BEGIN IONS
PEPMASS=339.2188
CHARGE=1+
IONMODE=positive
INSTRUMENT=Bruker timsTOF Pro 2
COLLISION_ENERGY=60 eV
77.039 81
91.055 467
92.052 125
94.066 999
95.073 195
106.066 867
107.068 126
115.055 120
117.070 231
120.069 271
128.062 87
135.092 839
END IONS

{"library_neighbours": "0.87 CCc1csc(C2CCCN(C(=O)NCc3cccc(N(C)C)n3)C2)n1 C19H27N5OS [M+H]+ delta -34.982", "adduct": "[M+H]+", "neutral_mass": "338.2107", "formula": "C20H26N4O", "fragments": "135.092 C8H11N2+, 106.066 C7H8N+, 94.066 C6H8N+", "diagnostic_ions": "91.055 = benzyl/tropylium; 77.039 = phenyl", "smiles": "N1(C(=O)NCc2cccc(N(C)C)n2)CCC(Cc2ccccc2)C1"}
